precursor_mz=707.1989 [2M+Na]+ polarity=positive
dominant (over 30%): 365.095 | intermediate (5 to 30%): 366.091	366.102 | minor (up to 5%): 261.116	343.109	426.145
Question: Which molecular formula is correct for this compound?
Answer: C18H18N2O3S
Question: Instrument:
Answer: Bruker timsTOF Pro 2
Question: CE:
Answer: 20/40 eV combined
Question: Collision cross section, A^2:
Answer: 289.0
